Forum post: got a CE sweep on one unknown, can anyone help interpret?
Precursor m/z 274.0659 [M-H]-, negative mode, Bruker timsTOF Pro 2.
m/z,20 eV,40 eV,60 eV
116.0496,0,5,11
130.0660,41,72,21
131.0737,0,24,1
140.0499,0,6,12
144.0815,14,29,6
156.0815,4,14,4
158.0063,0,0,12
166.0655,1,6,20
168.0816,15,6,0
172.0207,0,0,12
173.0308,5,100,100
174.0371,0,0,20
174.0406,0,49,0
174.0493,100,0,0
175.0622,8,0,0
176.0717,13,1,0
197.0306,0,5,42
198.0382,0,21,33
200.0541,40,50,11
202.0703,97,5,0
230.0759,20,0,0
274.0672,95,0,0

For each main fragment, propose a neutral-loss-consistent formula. 230.0759 C12H12N3S-, 176.0717 C10H10NO2-, 156.0815 C11H10N-, 144.0815 C10H10N-, 131.0737 C9H9N-, 130.0660 C9H8N-, 116.0496 C8H6N-
Give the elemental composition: C13H13N3O2S
2D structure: c1cc(C(=O)O)c2c(c1)N(Cc1cnns1)CCC2
